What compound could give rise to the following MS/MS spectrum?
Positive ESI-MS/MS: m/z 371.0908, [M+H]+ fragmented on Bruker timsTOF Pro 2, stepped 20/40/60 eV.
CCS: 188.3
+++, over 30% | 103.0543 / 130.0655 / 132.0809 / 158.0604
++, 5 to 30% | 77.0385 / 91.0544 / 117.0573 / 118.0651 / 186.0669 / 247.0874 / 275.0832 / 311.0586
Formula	C18H15ClN4O3
Groups	ester; amide; methoxy; benzene ring; aryl chloride
Smiles	COC(=O)c1ccc(Cl)c(NC(=O)c2cn(-c3ccc(C)cc3)nn2)c1
